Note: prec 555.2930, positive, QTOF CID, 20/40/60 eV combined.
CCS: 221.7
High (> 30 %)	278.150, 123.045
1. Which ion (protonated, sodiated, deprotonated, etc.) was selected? [2M+H]+
2. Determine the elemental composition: C14H19N3O3
3. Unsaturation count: 7
4. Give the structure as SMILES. CCc1occc1C(=O)N1CCC2C(C1)NC(=O)N2C
